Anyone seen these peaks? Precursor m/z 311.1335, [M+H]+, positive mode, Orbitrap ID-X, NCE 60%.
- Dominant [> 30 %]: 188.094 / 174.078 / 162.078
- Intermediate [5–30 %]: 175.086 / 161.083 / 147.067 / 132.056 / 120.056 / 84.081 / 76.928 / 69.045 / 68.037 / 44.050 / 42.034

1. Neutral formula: C17H18N4S
2. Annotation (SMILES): Cc1cccc(N2CCN(c3ncnc4ccsc34)CC2)c1
